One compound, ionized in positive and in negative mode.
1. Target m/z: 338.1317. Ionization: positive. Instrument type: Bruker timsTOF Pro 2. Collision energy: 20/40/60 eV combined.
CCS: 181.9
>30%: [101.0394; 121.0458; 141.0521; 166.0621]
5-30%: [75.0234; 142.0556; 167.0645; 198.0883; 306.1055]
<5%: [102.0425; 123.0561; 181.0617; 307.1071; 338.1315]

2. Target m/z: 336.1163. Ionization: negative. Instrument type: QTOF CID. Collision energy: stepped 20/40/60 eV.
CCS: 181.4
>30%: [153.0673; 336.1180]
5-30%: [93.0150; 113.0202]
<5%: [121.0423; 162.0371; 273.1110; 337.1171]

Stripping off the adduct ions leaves 337.1244 from 338.1317 as [M+H]+; 337.1236 from 336.1163 as [M-H]-.
1. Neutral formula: C16H17F2N3O3
2. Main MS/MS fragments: from the [M+H]+ precursor, 306.1055 C15H14F2N3O2+; 198.0883 C8H12N3O3+; 181.0617 C8H9N2O3+; 141.0521 C8H7F2+; 75.0234 C6H3+
3. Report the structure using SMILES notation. COCCn1nc(C(=O)NC(C)c2cc(F)ccc2F)ccc1=O
